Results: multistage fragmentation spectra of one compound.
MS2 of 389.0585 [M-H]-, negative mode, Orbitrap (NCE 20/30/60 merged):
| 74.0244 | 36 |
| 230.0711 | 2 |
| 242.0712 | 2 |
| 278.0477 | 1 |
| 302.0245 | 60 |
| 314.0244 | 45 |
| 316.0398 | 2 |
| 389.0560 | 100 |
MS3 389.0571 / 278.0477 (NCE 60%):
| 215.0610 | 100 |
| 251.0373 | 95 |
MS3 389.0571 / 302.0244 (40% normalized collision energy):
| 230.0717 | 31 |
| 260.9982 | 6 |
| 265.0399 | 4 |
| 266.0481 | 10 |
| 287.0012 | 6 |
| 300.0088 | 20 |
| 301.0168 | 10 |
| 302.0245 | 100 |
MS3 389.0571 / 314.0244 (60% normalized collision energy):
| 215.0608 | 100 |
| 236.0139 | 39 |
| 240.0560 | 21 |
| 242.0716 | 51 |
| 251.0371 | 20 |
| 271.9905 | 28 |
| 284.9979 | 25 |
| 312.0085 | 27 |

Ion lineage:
C18H15Cl2N4O2-, minus C3H5NO2 gives C15H10Cl2N3-
C18H15Cl2N4O2-, minus C2H5NO2 gives C16H10Cl2N3-
Q: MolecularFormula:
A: C18H16Cl2N4O2
Q: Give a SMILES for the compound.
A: Nc1ccc(-c2cc(Cl)c(Cl)c3[nH]c4c(c23)CN(C(=O)CO)CC4)cn1
